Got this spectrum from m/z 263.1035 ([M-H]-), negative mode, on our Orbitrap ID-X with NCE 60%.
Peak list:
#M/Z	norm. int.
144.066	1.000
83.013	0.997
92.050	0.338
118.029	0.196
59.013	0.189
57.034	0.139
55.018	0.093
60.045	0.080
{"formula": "C13H16N2O4", "smiles": "O=C(O)CC1COCCN1C(=O)Cc1ccncc1"}
